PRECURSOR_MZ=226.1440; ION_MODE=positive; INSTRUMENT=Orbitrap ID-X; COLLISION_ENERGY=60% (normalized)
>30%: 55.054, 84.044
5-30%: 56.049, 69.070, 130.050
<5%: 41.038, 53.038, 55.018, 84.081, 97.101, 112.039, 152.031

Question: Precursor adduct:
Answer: [M+H]+
Question: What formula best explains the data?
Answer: C12H19NO3
Question: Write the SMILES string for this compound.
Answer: CC1CCC(N2CC(C(=O)O)CC2=O)CC1
